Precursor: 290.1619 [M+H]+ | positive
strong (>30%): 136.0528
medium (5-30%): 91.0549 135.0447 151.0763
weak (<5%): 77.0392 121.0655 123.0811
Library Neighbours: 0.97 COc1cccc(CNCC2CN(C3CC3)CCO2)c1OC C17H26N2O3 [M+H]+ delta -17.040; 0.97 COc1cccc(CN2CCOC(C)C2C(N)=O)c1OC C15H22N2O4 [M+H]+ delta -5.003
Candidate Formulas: C14H19N5O2 (+2.6 ppm), C12H24N3O3P (-3.1 ppm), C13H24ClN3O2 (-3.7 ppm), C14H27NOS2 (+4.2 ppm), C9H17F2N9 (-9.9 ppm); 13 CHNOPSFCl formulas within 10 ppm
Formula: C14H19N5O2
Precursor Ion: C14H20N5O2+
Fragments: 151.0763 C9H11O2+, 135.0447 C8H7O2+, 91.0549 C7H7+
Diagnostic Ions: 91.0549 = benzyl/tropylium
Groups: methoxy; benzene ring
Smiles: COc1cccc(Cn2nnnc2N(C)C2CC2)c1OC
Instrument: Bruker timsTOF Pro 2
Collision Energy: 40 eV
Ccs: 160.8
